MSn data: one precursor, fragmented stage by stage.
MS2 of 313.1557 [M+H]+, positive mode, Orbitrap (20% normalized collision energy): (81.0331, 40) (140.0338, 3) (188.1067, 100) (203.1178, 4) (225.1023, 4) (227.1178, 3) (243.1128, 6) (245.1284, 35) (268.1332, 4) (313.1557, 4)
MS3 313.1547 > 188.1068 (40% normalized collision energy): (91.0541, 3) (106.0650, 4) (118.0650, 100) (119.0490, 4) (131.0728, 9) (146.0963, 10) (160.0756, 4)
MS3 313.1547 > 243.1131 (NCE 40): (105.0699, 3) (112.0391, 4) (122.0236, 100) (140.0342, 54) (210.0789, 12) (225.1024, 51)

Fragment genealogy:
C18H21N2O3+ -(C6H7NO2)-> C12H14NO+
C18H21N2O3+ -(C4H6O)-> C14H15N2O2+
{"formula": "C18H20N2O3", "smiles": "N(Cc1ccco1)C(=O)C1(c2ccc(NC(C)=O)cc2)CCC1", "name": "1-(4-ACETAMIDOPHENYL)-N-[(FURAN-2-YL)METHYL]CYCLOBUTANE-1-CARBOXAMIDE"}
